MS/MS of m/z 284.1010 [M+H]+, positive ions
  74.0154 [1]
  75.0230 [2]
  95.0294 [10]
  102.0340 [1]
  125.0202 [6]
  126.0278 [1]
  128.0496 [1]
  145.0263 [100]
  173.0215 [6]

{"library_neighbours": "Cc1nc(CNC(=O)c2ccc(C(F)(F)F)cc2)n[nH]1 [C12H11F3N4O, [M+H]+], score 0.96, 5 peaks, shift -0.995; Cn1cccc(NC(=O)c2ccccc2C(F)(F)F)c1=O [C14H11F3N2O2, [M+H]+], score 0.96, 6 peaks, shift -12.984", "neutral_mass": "283.0932", "candidate_formulas": "C8H18FN5OS2 (+0.2 ppm), C13H12F3N3O (+1.7 ppm), C15H13N3O3 (-7.0 ppm), C6H9F4N9 (+7.1 ppm); 29 CHNOPSFCl formulas within 10 ppm", "formula": "C13H12F3N3O", "smiles": "Cc1cc(NC(=O)c2ccccc2C(F)(F)F)n(C)n1", "instrument": "Bruker timsTOF Pro 2", "collision_energy": "60 eV", "ccs": "157.8"}
